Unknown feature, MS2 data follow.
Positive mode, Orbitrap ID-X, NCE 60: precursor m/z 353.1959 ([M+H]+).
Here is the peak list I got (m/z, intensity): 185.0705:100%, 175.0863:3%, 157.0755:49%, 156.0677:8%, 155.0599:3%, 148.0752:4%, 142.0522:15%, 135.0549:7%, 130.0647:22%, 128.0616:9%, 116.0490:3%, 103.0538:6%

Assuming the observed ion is [M+H]+, M is 353.1959 - 1.0073 = 352.1886 Da.
22 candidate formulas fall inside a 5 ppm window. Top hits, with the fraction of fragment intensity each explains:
C13H21FN10O +0.7 ppm, 100%
C15H25ClN8 -1.3 ppm, 94%
C10H22F2N10O2 -2.6 ppm, 57%
C20H24N4O2 -3.7 ppm, 100%
C11H26FN8O2P -4.0 ppm, 59%
Fragment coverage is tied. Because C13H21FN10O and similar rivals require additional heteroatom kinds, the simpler C20H24N4O2 is chosen (-3.7 ppm; RDBE 11).
Given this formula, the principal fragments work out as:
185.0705 C11H9N2O+, loss of C9H16N2O
157.0755 C10H9N2+, loss of C10H16N2O2
156.0677 C10H8N2+, loss of C10H17N2O2
148.0752 C9H10NO+, loss of C11H15N3O
142.0522 C9H6N2+, loss of C11H19N2O2
135.0549 C7H7N2O+, loss of C13H18N2O
130.0647 C9H8N+, loss of C11H17N3O2
Which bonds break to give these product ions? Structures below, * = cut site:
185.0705 *C(=O)c1ccc(-n2cc(C)cn2)cc1
157.0755 *c1ccc(-n2cc(C)cn2)cc1
156.0677 *c1ccc(-n2cc(C)cn2)cc1
142.0522 *c1ccc(-n2cc(*)cn2)cc1
Answer: N-{1-[4-(4-methyl-1H-pyrazol-1-yl)benzoyl]piperidin-4-yl}cyclopropanecarboxamide; C20H24N4O2; Cc1cnn(-c2ccc(C(=O)N3CCC(NC(=O)C4CC4)CC3)cc2)c1
